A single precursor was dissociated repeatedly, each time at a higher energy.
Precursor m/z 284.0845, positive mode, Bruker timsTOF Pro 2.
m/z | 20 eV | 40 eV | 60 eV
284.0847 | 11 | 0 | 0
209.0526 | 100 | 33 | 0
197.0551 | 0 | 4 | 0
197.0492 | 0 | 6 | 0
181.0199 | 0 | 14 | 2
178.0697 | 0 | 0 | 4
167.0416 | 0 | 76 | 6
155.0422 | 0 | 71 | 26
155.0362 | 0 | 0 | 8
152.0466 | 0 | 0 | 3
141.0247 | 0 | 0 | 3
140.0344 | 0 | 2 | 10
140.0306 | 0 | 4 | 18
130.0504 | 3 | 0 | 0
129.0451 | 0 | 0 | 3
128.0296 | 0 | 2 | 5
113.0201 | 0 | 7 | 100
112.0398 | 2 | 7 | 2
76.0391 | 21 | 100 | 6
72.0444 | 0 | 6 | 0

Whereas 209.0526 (C10H7F2N2O+) is the most intense fragment under gentle conditions, 113.0201 (C6H3F2+) prevails under harsh ones.
ADDUCT	[M+H]+
FRAGMENTS	209.0526 C10H7F2N2O+, 167.0416 C8H5F2N2+, 155.0422 C7H5F2N2+, 113.0201 C6H3F2+, 76.0391 C2H6NO2+
FORMULA	C12H11F2N3O3
SMILES	O=C(CO)NCCc1nc(-c2cc(F)cc(F)c2)no1
